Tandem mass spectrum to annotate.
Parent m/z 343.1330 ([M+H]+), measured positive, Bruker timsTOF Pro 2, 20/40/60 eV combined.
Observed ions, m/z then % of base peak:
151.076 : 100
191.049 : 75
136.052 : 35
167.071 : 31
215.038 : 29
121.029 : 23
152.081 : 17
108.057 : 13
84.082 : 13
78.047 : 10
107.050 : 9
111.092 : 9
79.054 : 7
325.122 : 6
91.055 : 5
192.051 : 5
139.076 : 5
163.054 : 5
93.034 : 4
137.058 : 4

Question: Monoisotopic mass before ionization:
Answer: 342.1249
Question: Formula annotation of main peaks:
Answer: 215.038 C9H11O4S+; 151.076 C9H11O2+; 136.052 C8H8O2+; 108.057 C7H8O+; 84.082 C5H10N+
Question: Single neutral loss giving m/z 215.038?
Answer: C6H12N2O
Question: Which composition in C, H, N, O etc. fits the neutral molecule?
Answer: C15H22N2O5S
Question: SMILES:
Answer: COc1cc(C)c(S(=O)(=O)NC2CCCCNC2=O)cc1OC
